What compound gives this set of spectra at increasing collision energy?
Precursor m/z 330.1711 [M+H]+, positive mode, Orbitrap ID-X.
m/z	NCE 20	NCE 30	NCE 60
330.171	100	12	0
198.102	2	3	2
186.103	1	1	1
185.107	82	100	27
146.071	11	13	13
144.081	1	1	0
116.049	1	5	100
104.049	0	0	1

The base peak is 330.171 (C20H20N5+) when the collision energy is low and 116.049 (C8H6N+) when it is high.
Write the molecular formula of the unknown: C20H19N5
In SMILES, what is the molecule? N#Cc1ccc(CN2CCCC2c2nc(-c3ccccc3)n[nH]2)cc1
